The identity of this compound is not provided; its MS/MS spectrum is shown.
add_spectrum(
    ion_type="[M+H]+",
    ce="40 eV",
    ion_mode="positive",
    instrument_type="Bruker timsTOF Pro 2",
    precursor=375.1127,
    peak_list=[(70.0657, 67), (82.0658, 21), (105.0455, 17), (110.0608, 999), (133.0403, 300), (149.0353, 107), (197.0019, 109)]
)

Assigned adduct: [M+H]+. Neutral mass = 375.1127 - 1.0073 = 374.1054 Da.
Elemental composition C17H18N4O4S (+1.5 ppm, RDBE 11), picked from 136 formulas within 10 ppm.
Fragments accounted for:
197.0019 C7H5N2O3S+, loss of C10H14N2O
133.0403 C7H5N2O+, loss of C10H14N2O3S
110.0608 C6H8NO+, loss of C11H11N3O3S
70.0657 C4H8N+, loss of C13H11N3O4S; pyrrolinium (proline/pyrrolidine immonium)
Possible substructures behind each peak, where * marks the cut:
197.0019 *S(=O)(=O)c1ccc2[nH]c(=O)[nH]c2c1
133.0403 *c1ccc2[nH]c(=O)[nH]c2c1
110.0608 *Oc1cccnc1C
70.0657 *C1CCN(*)C1
Match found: C17H18N4O4S / Cc1ncccc1OC1CCN(S(=O)(=O)c2ccc3[nH]c(=O)[nH]c3c2)C1
Isomeric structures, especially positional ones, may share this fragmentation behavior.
